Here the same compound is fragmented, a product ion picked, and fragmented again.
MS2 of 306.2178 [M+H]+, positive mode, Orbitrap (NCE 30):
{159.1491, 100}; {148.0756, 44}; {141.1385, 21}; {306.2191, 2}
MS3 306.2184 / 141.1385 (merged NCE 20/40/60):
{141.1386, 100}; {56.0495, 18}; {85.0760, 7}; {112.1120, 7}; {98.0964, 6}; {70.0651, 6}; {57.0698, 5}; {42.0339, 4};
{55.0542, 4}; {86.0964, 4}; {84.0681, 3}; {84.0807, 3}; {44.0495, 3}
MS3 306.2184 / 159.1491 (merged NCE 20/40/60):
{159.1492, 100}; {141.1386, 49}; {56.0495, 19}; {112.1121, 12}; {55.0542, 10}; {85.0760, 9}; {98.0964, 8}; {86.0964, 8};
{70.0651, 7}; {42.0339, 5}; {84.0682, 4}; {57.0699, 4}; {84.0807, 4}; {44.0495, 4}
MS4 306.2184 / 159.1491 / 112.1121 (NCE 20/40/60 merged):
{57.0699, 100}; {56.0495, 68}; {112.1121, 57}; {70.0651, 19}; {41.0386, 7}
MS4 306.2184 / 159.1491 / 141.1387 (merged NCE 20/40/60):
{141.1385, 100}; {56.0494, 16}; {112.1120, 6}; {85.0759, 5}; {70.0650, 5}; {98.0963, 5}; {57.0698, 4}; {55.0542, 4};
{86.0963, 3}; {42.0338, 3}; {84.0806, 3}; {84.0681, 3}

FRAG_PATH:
C17H28N3O2+, minus C9H11NO2 gives C8H17N2+
C17H28N3O2+, minus C9H9NO gives C8H19N2O+, minus CH5NO gives C7H14N+
C17H28N3O2+, minus C9H9NO gives C8H19N2O+, minus H2O gives C8H17N2+
- Which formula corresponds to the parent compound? C17H27N3O2
- Inferred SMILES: CC(C)(O)CN1CCN(C(=O)c2cc3c([nH]2)CCCC3)CC1
